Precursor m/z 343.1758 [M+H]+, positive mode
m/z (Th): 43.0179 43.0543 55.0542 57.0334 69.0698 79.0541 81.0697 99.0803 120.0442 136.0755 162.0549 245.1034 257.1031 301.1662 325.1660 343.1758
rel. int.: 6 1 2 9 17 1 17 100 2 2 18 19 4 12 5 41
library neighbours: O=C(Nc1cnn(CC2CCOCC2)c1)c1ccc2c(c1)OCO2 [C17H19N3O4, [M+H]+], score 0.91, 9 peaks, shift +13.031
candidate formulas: C13H23ClN8O (+0.6 ppm), C18H22N4O3 (-1.9 ppm), C17H26O7 (+2.0 ppm), C15H31FO3S2 (-3.9 ppm), C12H27ClN4O5 (+4.5 ppm); 26 CHNOPSFCl formulas within 5 ppm
formula: C18H22N4O3
groups: amide, benzene ring, pyrazole
smiles: c1cc(C(=O)Nc2cnn(CC3CCOCC3)c2)ccc1NC(C)=O
instrument: Orbitrap ID-X
collision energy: 30% (normalized)
